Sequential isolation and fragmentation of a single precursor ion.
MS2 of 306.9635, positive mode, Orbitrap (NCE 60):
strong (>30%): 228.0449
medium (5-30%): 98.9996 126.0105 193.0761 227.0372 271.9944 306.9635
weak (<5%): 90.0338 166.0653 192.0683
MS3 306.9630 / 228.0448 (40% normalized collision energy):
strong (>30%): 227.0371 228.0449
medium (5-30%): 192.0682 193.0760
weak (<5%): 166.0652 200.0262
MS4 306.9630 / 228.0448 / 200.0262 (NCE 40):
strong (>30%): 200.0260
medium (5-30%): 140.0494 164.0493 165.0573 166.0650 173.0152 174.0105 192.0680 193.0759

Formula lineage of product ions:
C13H9BrClN2+, minus Br gives C13H9ClN2+, minus CH2N gives C12H7ClN+
ADDUCT	[M+H]+
FORMULA	C13H8BrClN2
SMILES	Clc1ccc2nc(-c3cccc(Br)c3)[nH]c2c1
